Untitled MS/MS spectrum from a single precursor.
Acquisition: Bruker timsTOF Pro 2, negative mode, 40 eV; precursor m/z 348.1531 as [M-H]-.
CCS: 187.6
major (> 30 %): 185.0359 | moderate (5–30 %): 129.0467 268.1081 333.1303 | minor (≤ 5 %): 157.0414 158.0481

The [M-H]- assignment implies a neutral mass of 348.1531 + 1.0073 = 349.1604 Da.
Against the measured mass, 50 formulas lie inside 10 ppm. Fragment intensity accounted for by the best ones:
C18H21F2N3O2 +0.6 ppm, 100%
C16H26F2NO3P -4.2 ppm, 98%
C17H26ClF2NO2 -4.7 ppm, 98%
Fragment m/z 158.0481 (C9H6N2O-) is derivable from C18H21F2N3O2 only; C16H26F2NO3P lacks the atoms for it.
Highest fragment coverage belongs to C18H21F2N3O2, which deviates by +0.6 ppm and has RDBE 9.
How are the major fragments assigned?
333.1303 C17H17F2N3O2-, loss of a methyl radical (CH3)
268.1081 C15H14N3O2-, loss of C3H6F2
185.0359 C10H5N2O2-, loss of C8H15F2N
Cleavage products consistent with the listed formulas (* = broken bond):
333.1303 *Oc1ccc(NC(=O)C2CCN(CC(F)F)CC2)c2cccnc12
268.1081 *Oc1ccc(NC(=O)C2CCN(*)CC2)c2cccnc12
185.0359 *Oc1ccc(NC(*)=O)c2cccnc12
Assigned: 1-(2,2-difluoroethyl)-N-(8-methoxyquinolin-5-yl)piperidine-4-carboxamide / C18H21F2N3O2 / COc1ccc(NC(=O)C2CCN(CC(F)F)CC2)c2cccnc12
